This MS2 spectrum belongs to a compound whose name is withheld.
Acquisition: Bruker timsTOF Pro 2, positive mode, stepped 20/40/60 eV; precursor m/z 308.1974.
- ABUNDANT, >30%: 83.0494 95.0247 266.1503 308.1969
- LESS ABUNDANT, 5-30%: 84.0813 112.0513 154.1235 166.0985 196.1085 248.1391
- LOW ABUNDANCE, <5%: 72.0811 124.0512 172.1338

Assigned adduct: [M+H]+. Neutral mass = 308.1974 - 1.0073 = 307.1901 Da.
10 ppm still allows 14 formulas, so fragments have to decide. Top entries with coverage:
C9H25N9OS -0.5 ppm, 63%
C16H25N3O3 +1.7 ppm, 100%
C14H30NO4P -3.7 ppm, 67%
C14H24F3N3O +9.7 ppm, 64%
We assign C16H25N3O3, which fits the MS/MS peaks best (+1.7 ppm; RDBE = 6).
Fragments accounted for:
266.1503 C13H20N3O3+, loss of propene (C3H6)
196.1085 C9H14N3O2+, loss of C7H12O
166.0985 C8H12N3O+, loss of C8H14O2
95.0247 C4H3N2O+, loss of C12H23NO2
83.0494 C5H7O+, loss of C11H19N3O2
Answer: 7-ethyl-9-[1-(propan-2-yl)-1H-pyrazole-5-carbonyl]-2,6-dioxa-9-azaspiro[4.5]decane; C16H25N3O3; CCC1CN(C(=O)c2ccnn2C(C)C)CC2(CCOC2)O1
